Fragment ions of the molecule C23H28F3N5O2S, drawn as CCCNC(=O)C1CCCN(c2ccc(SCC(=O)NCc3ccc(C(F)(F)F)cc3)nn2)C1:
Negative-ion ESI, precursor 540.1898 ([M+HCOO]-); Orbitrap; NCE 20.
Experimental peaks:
ions = {279.1264: 1000, 494.1816: 431, 44.9976: 395, 293.1422: 251, 474.1756: 233, 231.0079: 130, 460.1942: 95, 226.0127: 40, 319.1213: 40, 72.9746: 37, 200.0316: 25, 321.1371: 22}
